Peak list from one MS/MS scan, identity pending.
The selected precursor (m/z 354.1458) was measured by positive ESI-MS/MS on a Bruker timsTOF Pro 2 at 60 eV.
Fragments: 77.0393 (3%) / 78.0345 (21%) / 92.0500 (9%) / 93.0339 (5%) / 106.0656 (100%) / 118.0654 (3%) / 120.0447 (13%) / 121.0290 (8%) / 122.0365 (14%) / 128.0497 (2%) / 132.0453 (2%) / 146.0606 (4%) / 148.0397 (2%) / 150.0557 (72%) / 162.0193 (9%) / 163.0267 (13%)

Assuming [M+H]+, what neutral mass results? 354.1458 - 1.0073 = 353.1385 Da.
Neutral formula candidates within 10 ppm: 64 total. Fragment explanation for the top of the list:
C16H20FN3O5 -0.5 ppm, 100%
C17H24NO5P -1.9 ppm, 100%
C19H19N3O4 +2.7 ppm, 100%
Fragment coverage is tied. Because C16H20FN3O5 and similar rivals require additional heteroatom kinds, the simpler C19H19N3O4 is chosen (+2.7 ppm; RDBE 12).
The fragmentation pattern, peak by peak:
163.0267 C8H5NO3+, loss of C11H15N2O
162.0193 C8H4NO3+, loss of C11H16N2O
150.0557 C8H8NO2+, loss of C11H12N2O2
120.0447 C7H6NO+, loss of C12H14N2O3
106.0656 C7H8N+, loss of C12H12N2O4
92.0500 C6H6N+, loss of C13H14N2O4
78.0345 C5H4N+, loss of C14H16N2O4
Matched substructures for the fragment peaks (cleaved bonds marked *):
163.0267 *C(=O)N(*)c1ccc2c(c1)OCO2
162.0193 *C(=O)N(*)c1ccc2c(c1)OCO2
150.0557 *CN(*)c1ccc2c(c1)OCO2
106.0656 *C(C)c1ccccn1
Confirmed: CC(NC(=O)C1CC(=O)N(c2ccc3c(c2)OCO3)C1)c1ccccn1 (C19H19N3O4).
